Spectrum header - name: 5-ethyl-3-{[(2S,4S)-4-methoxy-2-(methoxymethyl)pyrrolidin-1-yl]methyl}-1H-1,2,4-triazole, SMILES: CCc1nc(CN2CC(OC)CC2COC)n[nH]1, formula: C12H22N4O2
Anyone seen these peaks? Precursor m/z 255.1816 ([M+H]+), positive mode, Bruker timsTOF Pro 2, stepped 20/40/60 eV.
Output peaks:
94.0656[11];98.0684[8];110.0717[15];158.1183[32];182.1170[8];191.1300[30];223.1562[60];255.1821[100]
Collision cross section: 157.8
